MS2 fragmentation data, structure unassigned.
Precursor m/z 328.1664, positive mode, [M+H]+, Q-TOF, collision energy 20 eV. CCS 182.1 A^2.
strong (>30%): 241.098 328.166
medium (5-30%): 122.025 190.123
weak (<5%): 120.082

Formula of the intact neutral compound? C18H21N3O3. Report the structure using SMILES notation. O=C(NC(CN1CCOCC1)c1ccccc1)c1ccc(O)nc1.
